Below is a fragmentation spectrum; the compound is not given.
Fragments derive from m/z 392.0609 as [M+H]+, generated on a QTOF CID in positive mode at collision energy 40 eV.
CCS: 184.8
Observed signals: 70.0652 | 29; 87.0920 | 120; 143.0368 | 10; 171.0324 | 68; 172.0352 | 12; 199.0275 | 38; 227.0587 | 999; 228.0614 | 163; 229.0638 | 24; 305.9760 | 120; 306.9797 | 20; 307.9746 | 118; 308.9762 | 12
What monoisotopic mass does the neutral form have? 391.0532
Precursor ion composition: C17H19BrN3O3+
Assign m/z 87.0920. C4H11N2+
Which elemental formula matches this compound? C17H18BrN3O3
From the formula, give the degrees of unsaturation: 10
What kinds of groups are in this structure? amide, primary amine, benzene ring, pyrrolidine, aryl bromide
Structure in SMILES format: NC1CCN(C(=O)c2c[nH]cc2-c2cc(Br)c3c(c2)OCCO3)C1
